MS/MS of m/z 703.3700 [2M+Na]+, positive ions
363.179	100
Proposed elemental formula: C19H24N4O2
Main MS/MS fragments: 363.179 C19H24N4NaO2+
Which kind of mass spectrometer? Bruker timsTOF Pro 2
Energy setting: stepped 20/40/60 eV
CCS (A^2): 269.9
